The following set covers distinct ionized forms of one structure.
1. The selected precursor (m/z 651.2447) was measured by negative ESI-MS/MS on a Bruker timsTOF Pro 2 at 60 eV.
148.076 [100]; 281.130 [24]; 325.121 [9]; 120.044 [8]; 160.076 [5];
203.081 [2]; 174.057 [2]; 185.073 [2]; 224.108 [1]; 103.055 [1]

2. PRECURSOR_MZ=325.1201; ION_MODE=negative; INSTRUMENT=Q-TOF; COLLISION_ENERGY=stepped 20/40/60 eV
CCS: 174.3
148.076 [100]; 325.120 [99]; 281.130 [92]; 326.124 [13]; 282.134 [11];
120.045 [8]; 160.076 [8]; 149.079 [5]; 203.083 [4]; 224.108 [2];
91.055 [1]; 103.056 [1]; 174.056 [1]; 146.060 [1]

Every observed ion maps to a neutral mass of 326.1260 from 651.2447 as [2M-H]-, 326.1274 from 325.1201 as [M-H]-.
1. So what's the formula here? C18H18N2O4
2. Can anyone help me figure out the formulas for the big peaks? from the [2M-H]- precursor, 325.121 C18H17N2O4-, 281.130 C17H17N2O2-, 160.076 C10H10NO-, 148.076 C9H10NO-, 120.044 C7H6NO-
3. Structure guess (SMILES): CNC(=O)c1cccc(CCNC(=O)c2ccc(C(=O)O)cc2)c1
4. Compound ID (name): 4-({2-[3-(methylcarbamoyl)phenyl]ethyl}carbamoyl)benzoic acid
